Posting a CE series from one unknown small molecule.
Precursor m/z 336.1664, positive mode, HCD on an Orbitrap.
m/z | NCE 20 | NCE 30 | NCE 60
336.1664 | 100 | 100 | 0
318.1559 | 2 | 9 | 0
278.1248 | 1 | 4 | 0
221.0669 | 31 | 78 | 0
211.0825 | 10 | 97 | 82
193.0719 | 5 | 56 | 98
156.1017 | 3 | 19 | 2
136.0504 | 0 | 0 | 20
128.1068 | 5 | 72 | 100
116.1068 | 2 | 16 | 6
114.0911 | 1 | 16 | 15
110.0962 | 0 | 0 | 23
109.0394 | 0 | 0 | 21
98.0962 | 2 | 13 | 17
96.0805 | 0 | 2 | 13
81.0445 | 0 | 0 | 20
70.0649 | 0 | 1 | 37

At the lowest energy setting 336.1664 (C15H22N5O4+) is the base peak; at the highest, 128.1068 (C7H14NO+) is.
ADDUCT	[M+H]+
FORMULA	C15H21N5O4
SMILES	CC1CN(C(=O)Cn2cnc3c2c(=O)n(C)c(=O)n3C)CC(C)O1
